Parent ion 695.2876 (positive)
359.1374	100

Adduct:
[2M+Na]+
Neutral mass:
336.1485
MolecularFormula:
C17H21FN2O4
Which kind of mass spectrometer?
Bruker timsTOF Pro 2
Which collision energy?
40 eV
Collision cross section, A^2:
256.6
